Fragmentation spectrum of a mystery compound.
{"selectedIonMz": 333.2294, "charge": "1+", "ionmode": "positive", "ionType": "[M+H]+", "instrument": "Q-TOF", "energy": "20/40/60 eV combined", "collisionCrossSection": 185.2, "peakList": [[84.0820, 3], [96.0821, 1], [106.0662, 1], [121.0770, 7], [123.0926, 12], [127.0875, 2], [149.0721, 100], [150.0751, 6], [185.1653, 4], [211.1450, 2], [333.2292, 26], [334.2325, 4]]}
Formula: C18H28N4O2
Smiles: Cc1ccc(NC(=O)NC2CCN(C(=O)CC(C)C)CC2)c(C)n1
